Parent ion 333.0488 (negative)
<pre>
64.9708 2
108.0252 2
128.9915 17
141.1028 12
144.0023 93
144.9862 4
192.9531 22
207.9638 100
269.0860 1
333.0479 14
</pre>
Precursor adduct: [M-H]-
Formulas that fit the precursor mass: C13H16ClFN2O3S (+2.0 ppm), C12H11N6O4P (-5.6 ppm), C14H11FN4O3S (+7.4 ppm); 109 CHNOPSFCl formulas within 10 ppm
Neutral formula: C13H16ClFN2O3S
Which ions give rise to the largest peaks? 207.9638 C6H4ClFNO2S-; 192.9531 C6H3ClFO2S-; 141.1028 C7H13N2O-; 128.9915 C6H3ClF-
What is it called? 3-chloro-5-fluoro-N-[(1-methyl-2-oxopiperidin-4-yl)methyl]benzene-1-sulfonamide
Resolved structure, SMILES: CN1CCC(CNS(=O)(=O)c2cc(F)cc(Cl)c2)CC1=O
Instrument: Bruker timsTOF Pro 2
Energy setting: 40 eV
Collision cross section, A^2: 174.7
